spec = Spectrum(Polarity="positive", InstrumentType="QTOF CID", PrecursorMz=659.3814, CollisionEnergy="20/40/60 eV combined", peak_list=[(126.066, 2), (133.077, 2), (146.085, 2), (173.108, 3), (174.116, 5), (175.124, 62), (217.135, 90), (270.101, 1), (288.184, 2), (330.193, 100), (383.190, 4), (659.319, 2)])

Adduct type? [2M+H]+. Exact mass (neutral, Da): 329.1852. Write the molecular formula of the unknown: C17H23N5O2. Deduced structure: o1nc(N(C)C)nc1CN1CC(C)CN(C(C)=O)c2ccccc21.
